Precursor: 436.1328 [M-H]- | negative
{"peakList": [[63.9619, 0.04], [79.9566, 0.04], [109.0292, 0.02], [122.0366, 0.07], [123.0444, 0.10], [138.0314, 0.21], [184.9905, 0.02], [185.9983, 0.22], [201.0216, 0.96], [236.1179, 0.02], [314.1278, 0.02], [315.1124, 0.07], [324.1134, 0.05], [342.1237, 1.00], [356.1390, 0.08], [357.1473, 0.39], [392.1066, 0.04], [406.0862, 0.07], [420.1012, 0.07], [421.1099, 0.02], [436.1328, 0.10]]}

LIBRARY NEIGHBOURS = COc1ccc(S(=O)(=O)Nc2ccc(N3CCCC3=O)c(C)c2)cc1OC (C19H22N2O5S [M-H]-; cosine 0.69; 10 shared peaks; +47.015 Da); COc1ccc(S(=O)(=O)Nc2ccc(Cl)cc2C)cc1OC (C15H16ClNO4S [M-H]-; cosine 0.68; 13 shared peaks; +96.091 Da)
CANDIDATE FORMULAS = C11H23F3N7O6P (+0.3 ppm), C23H23N3O4S (-1.9 ppm), C12H25F2N5O8S (+2.0 ppm), C13H27ClF3N7S2 (-2.1 ppm), C19H26ClF2NO6 (-3.6 ppm); 106 CHNOPSFCl formulas within 5 ppm
FORMULA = C23H23N3O4S
SMILES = COc1ccc(S(=O)(=O)Nc2cc(-c3cn4ccc(C)cc4n3)ccc2C)cc1OC
NAME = 3,4-DIMETHOXY-N-(2-METHYL-5-{7-METHYLIMIDAZO[1,2-A]PYRIDIN-2-YL}PHENYL)BENZENE-1-SULFONAMIDE
INSTRUMENT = Orbitrap ID-X
COLLISION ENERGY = 45% (normalized)
